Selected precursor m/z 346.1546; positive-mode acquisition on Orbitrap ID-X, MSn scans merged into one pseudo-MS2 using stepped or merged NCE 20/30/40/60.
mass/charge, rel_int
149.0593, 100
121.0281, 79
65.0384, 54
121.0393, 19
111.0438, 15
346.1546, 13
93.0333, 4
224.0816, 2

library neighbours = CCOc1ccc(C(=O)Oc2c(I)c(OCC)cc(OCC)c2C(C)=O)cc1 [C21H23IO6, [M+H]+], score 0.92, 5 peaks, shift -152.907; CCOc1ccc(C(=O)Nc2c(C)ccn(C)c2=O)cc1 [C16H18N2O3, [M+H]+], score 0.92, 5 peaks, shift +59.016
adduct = [M+H]+
candidate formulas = C21H19N3O2 (-1.2 ppm), C15H30Cl2FNS (+3.8 ppm), C16H22F3N3S (-3.9 ppm), C9H22F2N7O3P (-4.8 ppm); 30 CHNOPSFCl formulas within 5 ppm
formula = C21H19N3O2
smiles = CCOc1ccc(C(=O)NN=C(c2ccccc2)c2ccccn2)cc1
name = 4-ethoxy-N'-[phenyl(2-pyridinyl)methylene]benzohydrazide
